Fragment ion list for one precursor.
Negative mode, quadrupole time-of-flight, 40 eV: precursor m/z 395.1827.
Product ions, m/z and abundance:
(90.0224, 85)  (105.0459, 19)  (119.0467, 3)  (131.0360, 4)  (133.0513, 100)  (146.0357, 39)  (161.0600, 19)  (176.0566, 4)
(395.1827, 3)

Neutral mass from [M-H]-: 395.1827 + 1.0073 = 396.1900 Da.
Candidates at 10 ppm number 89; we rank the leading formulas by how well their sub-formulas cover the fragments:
C14H25N10O2P 0.0 ppm, 100%
C19H28N2O7 +0.8 ppm, 100%
C20H24N6O3 -2.6 ppm, 100%
Fragments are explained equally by C20H24N6O3 and C19H28N2O7; identified formula C20H24N6O3 (-2.6 ppm, RDBE 12).
Fragments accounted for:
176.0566 C7H6N5O-, loss of C13H17NO2
161.0600 C10H9O2-, loss of C10H14N6O
146.0357 C7H4N3O-, loss of C13H19N3O2
133.0513 C6H5N4-, loss of C14H18N2O3
131.0360 C6H3N4-, loss of C14H20N2O3
The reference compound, COc1ccc(C(CNC(=O)c2cnc3c(c2)nnn3C)N2CCOCC2)cc1, has the formula C20H24N6O3.
